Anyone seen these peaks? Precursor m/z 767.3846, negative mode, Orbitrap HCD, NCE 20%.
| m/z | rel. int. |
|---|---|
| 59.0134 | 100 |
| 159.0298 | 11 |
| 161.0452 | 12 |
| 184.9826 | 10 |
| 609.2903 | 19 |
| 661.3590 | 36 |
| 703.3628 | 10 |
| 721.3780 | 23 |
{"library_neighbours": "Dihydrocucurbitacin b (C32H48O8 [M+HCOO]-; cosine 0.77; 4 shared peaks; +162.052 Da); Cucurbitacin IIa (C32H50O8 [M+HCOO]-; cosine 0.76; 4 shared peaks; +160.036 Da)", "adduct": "[M+HCOO]-", "neutral_mass": "722.3877", "formula": "C38H58O13", "fragments": "721.3780 C38H57O13-, 661.3590 C36H53O11-, 161.0452 C6H9O5-, 159.0298 C6H7O5-, 59.0134 C2H3O2-", "diagnostic_ions": "59.0134 = acetate or sugar cross-ring ion", "groups": "ester, ketone, alcohol, glycoside, steroid-type tetracycle", "smiles": "CC(=O)OC(C)(C)CCC(=O)C(C)(O)C1C(O)CC2(C)C3CC=C4C(CC(OC5OC(CO)C(O)C(O)C5O)C(=O)C4(C)C)C3(C)C(=O)CC12C", "name": "Arvenin II"}
